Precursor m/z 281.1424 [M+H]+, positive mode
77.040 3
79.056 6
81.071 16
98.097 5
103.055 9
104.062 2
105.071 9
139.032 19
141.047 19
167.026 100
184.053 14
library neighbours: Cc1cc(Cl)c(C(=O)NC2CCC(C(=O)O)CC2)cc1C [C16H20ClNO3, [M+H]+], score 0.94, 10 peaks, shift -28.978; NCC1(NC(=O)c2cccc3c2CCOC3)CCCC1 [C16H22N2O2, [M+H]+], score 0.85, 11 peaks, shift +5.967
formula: C15H21ClN2O
precursor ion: C15H22ClN2O+
fragments: 184.053 C9H11ClNO+; 167.026 C9H8ClO+; 141.047 C8H10Cl+; 139.032 C8H8Cl+; 81.071 C6H9+
diagnostic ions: 77.040 = phenyl
smiles: Cc1cc(Cl)c(C(=O)NC2CCC(CN)C2)cc1C
instrument: Bruker timsTOF Pro 2
collision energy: 40 eV
ccs: 173.7
